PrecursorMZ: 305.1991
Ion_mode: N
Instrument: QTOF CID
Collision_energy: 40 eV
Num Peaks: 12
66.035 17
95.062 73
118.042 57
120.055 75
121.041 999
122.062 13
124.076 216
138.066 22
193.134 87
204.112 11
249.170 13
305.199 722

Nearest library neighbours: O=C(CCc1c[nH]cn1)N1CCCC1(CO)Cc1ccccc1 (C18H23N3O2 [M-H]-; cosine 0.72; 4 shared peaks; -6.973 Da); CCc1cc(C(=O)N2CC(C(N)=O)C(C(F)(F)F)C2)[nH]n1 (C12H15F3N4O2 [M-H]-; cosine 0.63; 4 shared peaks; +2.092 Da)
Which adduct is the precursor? [M-H]-
Which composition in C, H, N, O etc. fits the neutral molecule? C16H26N4O2
Peak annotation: 193.134 C11H17N2O-, 124.076 C7H10NO-, 121.041 C6H5N2O-, 120.055 C6H6N3-, 118.042 C6H4N3-, 95.062 C5H7N2-
Propose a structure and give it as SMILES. COC1CCN(C2CCCC2NC(=O)CCc2c[nH]cn2)C1
